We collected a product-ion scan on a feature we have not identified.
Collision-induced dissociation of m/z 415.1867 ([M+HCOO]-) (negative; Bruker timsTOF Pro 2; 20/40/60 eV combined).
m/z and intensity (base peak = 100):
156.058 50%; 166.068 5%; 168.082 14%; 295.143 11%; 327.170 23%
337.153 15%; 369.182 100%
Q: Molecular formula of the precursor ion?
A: C22H27N2O6-
Q: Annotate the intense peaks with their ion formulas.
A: 369.182 C21H25N2O4-, 337.153 C20H21N2O3-, 327.170 C19H23N2O3-, 295.143 C18H19N2O2-, 168.082 C12H10N-, 166.068 C12H8N-, 156.058 C11H8O-
Q: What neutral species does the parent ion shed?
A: CH2O2 (formic acid from the adduct) to 369.182
Q: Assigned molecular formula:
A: C21H26N2O4
Q: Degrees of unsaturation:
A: 10
Q: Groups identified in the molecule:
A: amide, methoxy, benzene ring, pyrrolidine
Q: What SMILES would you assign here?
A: COc1ccc2ccccc2c1CCNC(=O)C1CC(OC)CN1C(C)=O
